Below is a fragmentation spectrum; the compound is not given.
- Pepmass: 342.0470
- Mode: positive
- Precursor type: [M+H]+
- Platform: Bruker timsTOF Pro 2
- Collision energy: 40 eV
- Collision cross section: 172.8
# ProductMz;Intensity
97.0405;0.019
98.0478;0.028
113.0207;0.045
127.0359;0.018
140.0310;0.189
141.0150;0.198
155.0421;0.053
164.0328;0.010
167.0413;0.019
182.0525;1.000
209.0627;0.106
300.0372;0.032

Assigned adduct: [M+H]+. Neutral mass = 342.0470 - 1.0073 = 341.0397 Da.
Candidates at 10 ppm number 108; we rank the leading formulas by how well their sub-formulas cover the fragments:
C12H9F2N5O3S +0.9 ppm, 100%
C7H12F5N5OS2 -1.8 ppm, 100%
C11H11ClF3N3O4 +2.1 ppm, 100%
C15H11N5OS2 -2.3 ppm, 100%
Coverage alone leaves C12H9F2N5O3S and C15H11N5OS2 tied. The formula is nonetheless C12H9F2N5O3S (+0.9 ppm, RDBE 10).
Fragment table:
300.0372 C10H8F2N5O2S+, loss of C2H2O
182.0525 C8H6F2N3+, loss of C4H4N2O3S
113.0207 C6H3F2+, loss of C6H7N5O3S
Top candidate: 3-({[3-(3,5-difluorophenyl)-1H-1,2,4-triazol-5-yl]sulfonyl}methyl)-5-methyl-1,2,4-oxadiazole, C12H9F2N5O3S, SMILES Cc1nc(CS(=O)(=O)c2nc(-c3cc(F)cc(F)c3)n[nH]2)no1
